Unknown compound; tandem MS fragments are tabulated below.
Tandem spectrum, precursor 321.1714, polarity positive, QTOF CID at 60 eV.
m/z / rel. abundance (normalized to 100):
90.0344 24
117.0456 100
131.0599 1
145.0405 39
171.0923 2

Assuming [M+H]+, subtracting the adduct gives 321.1714 - 1.0073 = 320.1641 Da for the neutral.
The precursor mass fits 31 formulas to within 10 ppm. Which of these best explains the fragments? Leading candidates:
C19H20N4O +1.3 ppm, 100%
C16H21FN4O2 -2.3 ppm, 100%
C17H25N2O2P -3.9 ppm, 100%
C18H25ClN2O -4.4 ppm, 100%
C12H17FN10 +6.1 ppm, 100%
Coverage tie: C19H20N4O and C12H17FN10. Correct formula C19H20N4O, mass error +1.3 ppm, RDBE 12.
Main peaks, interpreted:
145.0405 C8H5N2O+, loss of C11H16N2
117.0456 C7H5N2+, loss of C12H16N2O
90.0344 C6H4N+, loss of C13H17N3O
Correct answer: O=C(Nc1ccccc1N1CCCCC1)c1ccc2[nH]cnc2c1 with formula C19H20N4O
